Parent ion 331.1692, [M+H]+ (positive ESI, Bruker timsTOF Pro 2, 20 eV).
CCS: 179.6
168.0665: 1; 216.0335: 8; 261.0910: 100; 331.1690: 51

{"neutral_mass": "330.1613", "candidate_formulas": "C15H26N2O4S (+1.8 ppm), C18H25F3S (-3.0 ppm), C17H27ClO4 (+6.5 ppm), C19H18N6 (+8.0 ppm); 47 CHNOPSFCl formulas within 10 ppm", "formula": "C15H26N2O4S", "rdbe": "4", "smiles": "CCN(C(=O)c1cc(S(=O)(=O)N(C)C)c(C)o1)C(C)C(C)C"}
